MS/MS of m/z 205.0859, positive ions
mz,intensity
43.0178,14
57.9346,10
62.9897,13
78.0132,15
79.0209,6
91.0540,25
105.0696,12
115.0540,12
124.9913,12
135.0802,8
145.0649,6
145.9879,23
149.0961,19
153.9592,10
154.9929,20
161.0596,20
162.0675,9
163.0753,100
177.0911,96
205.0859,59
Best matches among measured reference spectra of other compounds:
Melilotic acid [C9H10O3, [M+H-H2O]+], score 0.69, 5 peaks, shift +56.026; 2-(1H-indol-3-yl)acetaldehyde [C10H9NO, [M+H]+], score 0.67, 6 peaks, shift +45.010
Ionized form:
[M+H-H2O]+
What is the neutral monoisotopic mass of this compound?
222.0892
Candidate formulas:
C12H14O4 (-0.1 ppm), C10H16F2OS (+0.9 ppm), C7H15ClN4O2 (+3.8 ppm); 4 CHNOPSFCl formulas within 5 ppm
Which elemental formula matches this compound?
C12H14O4
What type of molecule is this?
Organoheterocyclic compounds / Azaphilones
What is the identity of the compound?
(7R,8R)-7,8-dihydroxy-3,5,7-trimethyl-8H-isochromen-6-one
Annotation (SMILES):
CC1=CC2=C(C)C(=O)C(C)(O)C(O)C2=CO1
Instrument:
Orbitrap ID-X
CE:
NCE 20/30/60 merged
